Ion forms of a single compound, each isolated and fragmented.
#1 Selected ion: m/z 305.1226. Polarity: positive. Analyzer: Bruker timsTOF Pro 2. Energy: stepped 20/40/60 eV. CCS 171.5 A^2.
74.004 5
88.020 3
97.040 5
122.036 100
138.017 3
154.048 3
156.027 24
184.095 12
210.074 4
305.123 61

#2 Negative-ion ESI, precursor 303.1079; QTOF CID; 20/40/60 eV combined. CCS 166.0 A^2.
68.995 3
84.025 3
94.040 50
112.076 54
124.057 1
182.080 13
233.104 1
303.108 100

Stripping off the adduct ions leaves 304.1153 from 305.1226 as [M+H]+; 304.1152 from 303.1079 as [M-H]-.
1. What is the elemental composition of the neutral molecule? C12H15F3N4O2
2. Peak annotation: from the [M-H]- precursor, 182.080 C7H11F3NO-, 112.076 C6H10NO-, 94.040 C4H4N3-
3. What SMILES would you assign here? C(=O)(Nc1ccnnc1)N1CC(C(F)(F)F)OC(C)(C)C1
4. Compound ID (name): 2,2-dimethyl-N-(pyridazin-4-yl)-6-(trifluoromethyl)morpholine-4-carboxamide
